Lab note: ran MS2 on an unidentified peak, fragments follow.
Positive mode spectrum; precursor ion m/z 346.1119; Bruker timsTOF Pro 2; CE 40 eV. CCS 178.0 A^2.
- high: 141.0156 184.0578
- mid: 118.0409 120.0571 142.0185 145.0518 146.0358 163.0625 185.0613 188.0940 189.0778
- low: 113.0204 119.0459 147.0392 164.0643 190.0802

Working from [M+H]+: M = 346.1119 - 1.0073 = 345.1046 Da.
formula_candidates=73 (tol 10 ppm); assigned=C16H13F2N5O2; error=+2.6 ppm; rdbe=12
Assign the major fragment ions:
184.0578 C9H8F2NO+, loss of C7H6N4O
141.0156 C7H3F2O+, loss of C9H11N5O
113.0204 C6H3F2+, loss of C10H11N5O2
Cleavage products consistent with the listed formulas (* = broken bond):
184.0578 *CCNC(=O)c1ccc(F)cc1F
141.0156 *C(=O)c1ccc(F)cc1F
113.0204 *c1ccc(F)cc1F
Pretty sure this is O=C(NCCNC(=O)c1nccn2ccnc12)c1ccc(F)cc1F - formula checks out as C16H13F2N5O2.
